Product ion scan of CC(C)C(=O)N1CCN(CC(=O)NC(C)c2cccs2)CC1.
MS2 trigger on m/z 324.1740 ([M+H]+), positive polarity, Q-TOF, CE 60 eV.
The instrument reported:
strong (>30%): 111.027 [C6H7S+]
medium (5-30%): 67.055 [C5H7+] 77.039 78.047 99.093 [C5H11N2+] 113.023
weak (<5%): 65.038 [C5H5+] 70.065 [C4H8N+] 85.011 [C4H5S+]
CCS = 186.9
